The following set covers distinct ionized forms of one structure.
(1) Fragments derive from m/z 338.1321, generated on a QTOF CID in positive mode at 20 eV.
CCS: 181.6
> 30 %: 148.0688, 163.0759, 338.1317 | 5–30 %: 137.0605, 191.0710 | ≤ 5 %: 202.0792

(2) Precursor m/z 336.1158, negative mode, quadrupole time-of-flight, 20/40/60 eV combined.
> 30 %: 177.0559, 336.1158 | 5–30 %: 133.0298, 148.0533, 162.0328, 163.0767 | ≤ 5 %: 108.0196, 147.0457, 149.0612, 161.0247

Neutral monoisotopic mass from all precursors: 337.1248 from 338.1321 as [M+H]+, 337.1231 from 336.1158 as [M-H]-.
Q: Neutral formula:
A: C16H17F2N3O3
Q: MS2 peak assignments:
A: from the [M-H]- precursor, 177.0559 C10H9O3-; 163.0767 C10H11O2-; 149.0612 C9H9O2-; 147.0457 C9H7O2-; 133.0298 C8H5O2-
Q: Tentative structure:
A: COc1ccc2c(c1)OCC(C(=O)Nc1cnn(CC(F)F)c1)C2
